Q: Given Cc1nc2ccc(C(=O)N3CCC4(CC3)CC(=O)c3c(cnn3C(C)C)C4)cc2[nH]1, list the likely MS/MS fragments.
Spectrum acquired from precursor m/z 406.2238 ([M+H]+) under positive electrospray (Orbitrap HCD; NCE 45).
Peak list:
{"mz": [159.0553, 232.1086, 291.0680, 364.1773],
 "intensity": [100, 3, 2, 7]}
